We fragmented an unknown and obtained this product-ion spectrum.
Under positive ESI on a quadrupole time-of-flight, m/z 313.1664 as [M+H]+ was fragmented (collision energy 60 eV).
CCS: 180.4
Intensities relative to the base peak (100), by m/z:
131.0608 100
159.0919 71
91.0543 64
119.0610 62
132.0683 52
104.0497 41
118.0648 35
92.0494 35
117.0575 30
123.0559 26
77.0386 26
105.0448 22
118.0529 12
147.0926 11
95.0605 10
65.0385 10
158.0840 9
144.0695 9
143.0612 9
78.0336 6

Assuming [M+H]+, what neutral mass results? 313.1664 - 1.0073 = 312.1591 Da.
Exam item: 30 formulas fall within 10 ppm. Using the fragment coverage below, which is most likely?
C17H20N4O2 +1.6 ppm, 100%
C14H21FN4O3 -2.1 ppm, 99%
C15H25N2O3P -3.7 ppm, 99%
C12H21ClN8 +4.3 ppm, 99%
C10H17FN10O +6.5 ppm, 100%
Coverage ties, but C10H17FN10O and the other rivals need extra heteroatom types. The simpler C17H20N4O2 is right (+1.6 ppm; RDBE 10).
Product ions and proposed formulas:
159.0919 C10H11N2+, loss of C7H10N2O2
132.0683 C8H8N2+, loss of C9H13N2O2
131.0608 C8H7N2+, loss of C9H14N2O2
119.0610 C7H7N2+, loss of C10H14N2O2
104.0497 C7H6N+, loss of C10H15N3O2
Structural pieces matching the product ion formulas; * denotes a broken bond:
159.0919 *Cc1nc2ccccc2n1CC
119.0610 *c1nc2ccccc2n1*
The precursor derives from 2-[(5-{[(1-ethyl-1H-1,3-benzodiazol-2-yl)methyl]amino}pyridin-2-yl)oxy]ethan-1-ol (C17H20N4O2), SMILES C(CO)Oc1ccc(NCc2nc3ccccc3n2CC)cn1.
